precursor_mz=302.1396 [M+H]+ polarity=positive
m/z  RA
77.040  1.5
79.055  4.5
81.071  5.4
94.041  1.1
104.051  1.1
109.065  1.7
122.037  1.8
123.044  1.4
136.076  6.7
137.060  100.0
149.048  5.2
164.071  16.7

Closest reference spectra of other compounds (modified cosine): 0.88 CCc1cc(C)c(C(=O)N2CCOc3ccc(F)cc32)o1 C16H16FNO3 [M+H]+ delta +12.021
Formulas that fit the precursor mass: C10H16F5N5 (-0.9 ppm), C17H19NO4 (+3.0 ppm), C12H19F4NO3 (+7.4 ppm), C18H20FNS (+7.6 ppm); 30 CHNOPSFCl formulas within 10 ppm
What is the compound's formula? C17H19NO4
Which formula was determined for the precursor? C17H20NO4+
Fragmentation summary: 164.071 C9H10NO2+; 149.048 C8H7NO2+; 137.060 C8H9O2+; 136.076 C8H10NO+; 81.071 C6H9+; 79.055 C6H7+
What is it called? 4-(5-ethyl-4-methylfuran-2-carbonyl)-6-methoxy-3,4-dihydro-2H-1,4-benzoxazine
What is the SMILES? CCc1oc(C(=O)N2CCOc3ccc(OC)cc32)cc1C
Instrument: Bruker timsTOF Pro 2
CE: 40 eV
Collision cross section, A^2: 170.6
